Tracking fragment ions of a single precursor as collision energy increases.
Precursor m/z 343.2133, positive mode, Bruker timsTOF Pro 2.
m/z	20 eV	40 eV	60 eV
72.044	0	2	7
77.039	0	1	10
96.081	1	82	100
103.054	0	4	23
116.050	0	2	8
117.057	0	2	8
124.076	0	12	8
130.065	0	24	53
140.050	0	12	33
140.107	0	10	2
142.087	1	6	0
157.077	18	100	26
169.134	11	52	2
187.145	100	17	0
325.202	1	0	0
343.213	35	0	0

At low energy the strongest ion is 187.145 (C9H19N2O2+), but at high energy 96.081 (C6H10N+) outgrows it.
ADDUCT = [M+H]+
FORMULA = C19H26N4O2
SMILES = CN(C)C(=O)CC1(O)CCCN(Cc2c[nH]nc2-c2ccccc2)C1
